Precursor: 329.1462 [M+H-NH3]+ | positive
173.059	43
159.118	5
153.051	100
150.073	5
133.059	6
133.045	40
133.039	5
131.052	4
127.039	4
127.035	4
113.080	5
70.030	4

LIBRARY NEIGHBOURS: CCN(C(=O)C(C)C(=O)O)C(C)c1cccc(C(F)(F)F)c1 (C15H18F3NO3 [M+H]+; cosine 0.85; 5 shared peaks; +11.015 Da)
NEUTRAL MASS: 345.1664
FORMULA: C16H22F3N3O2
SMILES: CC(C)CC(NC(N)=O)C(=O)NCCc1ccc(C(F)(F)F)cc1
INSTRUMENT: Bruker timsTOF Pro 2
COLLISION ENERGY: 40 eV
CCS: 171.7
